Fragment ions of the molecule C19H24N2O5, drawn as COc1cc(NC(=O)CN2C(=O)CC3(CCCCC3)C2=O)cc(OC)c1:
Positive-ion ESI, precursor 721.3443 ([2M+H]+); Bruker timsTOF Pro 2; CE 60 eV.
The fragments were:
109.099  0.03, 123.077  0.05, 124.111  0.02 (C8H14N+), 152.108  0.26 (C9H14NO+), 180.103  1.00 (C10H14NO2+), 208.100  0.11, 208.118  0.02
Ion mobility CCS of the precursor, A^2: 266.7
